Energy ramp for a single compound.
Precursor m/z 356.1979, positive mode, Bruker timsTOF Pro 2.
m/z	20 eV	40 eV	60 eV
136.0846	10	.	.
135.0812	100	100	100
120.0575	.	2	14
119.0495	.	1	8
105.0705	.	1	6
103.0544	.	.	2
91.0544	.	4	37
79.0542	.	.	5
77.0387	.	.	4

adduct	[M+H]+
fragments	135.0812 C9H11O+; 91.0544 C7H7+
formula	C20H25N3O3
smiles	c1cc(CN(C)CC(=O)Nc2ccc(NC(C)=O)cc2)cc(C)c1OC
